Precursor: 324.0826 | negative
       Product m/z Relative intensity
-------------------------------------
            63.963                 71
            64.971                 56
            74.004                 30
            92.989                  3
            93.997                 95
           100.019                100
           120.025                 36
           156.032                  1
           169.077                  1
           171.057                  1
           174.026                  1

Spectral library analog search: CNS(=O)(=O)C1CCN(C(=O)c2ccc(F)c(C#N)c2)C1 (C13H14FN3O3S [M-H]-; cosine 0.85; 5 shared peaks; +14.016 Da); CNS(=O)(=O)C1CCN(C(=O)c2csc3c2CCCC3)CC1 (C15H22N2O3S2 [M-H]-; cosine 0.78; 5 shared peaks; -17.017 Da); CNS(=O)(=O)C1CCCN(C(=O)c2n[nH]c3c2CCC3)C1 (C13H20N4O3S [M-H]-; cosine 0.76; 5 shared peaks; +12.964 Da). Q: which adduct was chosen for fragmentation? [M-H]-. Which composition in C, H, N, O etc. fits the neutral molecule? C14H16FN3O3S. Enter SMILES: CNS(=O)(=O)C1CCCN(C(=O)c2ccc(F)c(C#N)c2)C1. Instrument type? Bruker timsTOF Pro 2. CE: 60 eV. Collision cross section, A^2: 168.5.
